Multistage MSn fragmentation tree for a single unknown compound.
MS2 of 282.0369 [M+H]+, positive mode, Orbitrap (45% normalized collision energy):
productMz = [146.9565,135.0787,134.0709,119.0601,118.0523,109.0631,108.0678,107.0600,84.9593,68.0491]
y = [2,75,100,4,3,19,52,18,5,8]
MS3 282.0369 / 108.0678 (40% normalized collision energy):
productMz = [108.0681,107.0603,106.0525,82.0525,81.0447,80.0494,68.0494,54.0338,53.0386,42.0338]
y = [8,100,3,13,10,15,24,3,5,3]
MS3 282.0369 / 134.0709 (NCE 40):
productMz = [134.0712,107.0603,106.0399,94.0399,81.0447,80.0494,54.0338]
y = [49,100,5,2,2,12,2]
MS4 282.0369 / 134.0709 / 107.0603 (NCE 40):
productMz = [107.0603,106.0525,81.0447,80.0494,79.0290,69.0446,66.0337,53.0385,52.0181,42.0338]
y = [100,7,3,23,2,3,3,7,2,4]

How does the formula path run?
C11H12N3O2S2+, minus C5H4NO2S2 gives C6H8N2+
C11H12N3O2S2+, minus C4H4O2S2 gives C7H8N3+, minus CHN gives C6H7N2+
Formula:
C11H11N3O2S2
Inferred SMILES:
O=S(=O)(Nc1cnc(C2CC2)nc1)c1ccsc1
